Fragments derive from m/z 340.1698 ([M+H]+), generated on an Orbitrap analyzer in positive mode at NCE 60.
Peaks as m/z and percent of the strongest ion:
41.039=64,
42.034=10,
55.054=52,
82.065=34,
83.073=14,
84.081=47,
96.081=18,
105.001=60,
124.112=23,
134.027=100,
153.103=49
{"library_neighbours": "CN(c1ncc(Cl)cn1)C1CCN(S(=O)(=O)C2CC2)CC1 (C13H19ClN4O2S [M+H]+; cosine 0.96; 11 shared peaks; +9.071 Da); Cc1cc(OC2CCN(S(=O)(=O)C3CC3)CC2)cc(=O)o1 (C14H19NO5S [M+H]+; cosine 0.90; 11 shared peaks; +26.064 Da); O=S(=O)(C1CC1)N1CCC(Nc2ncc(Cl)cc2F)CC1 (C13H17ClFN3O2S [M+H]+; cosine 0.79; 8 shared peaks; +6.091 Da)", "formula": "C16H25N3O3S", "groups": "sulfonamide; pyrrolidine", "smiles": "CC(C)(C)c1ccc(OCC2CCN(S(=O)(=O)C3CC3)C2)nn1"}
